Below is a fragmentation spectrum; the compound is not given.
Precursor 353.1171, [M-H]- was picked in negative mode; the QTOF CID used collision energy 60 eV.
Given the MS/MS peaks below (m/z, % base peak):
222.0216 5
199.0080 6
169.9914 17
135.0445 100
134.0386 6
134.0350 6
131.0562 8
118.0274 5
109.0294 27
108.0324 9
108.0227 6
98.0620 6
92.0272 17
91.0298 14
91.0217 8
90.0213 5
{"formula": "C16H22N2O5S", "smiles": "O=S(=O)(NCC1CN(C2CC2)CCO1)c1cccc2c1OCCO2"}
